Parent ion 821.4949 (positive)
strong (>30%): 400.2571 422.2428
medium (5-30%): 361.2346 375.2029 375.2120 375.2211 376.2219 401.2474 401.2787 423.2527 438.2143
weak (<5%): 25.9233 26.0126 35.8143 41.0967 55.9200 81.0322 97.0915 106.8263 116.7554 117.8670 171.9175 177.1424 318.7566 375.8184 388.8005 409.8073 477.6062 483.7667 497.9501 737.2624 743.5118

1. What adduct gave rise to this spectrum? [2M+Na]+
2. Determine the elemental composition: C23H33N3O3
3. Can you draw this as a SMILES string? O=C(OCc1ccccc1)N1CCC(CN2CCCN(C(=O)C3CC3)CC2)CC1
4. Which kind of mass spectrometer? Bruker timsTOF Pro 2
5. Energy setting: stepped 20/40/60 eV
6. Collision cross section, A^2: 268.4
